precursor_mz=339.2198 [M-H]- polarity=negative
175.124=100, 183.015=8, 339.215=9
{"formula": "C20H28N4O", "smiles": "N#CC1CCC(CNC(=O)N2CCCN(c3ccccc3)CC2)CC1", "instrument": "Bruker timsTOF Pro 2", "collision_energy": "stepped 20/40/60 eV", "ccs": "190.3"}
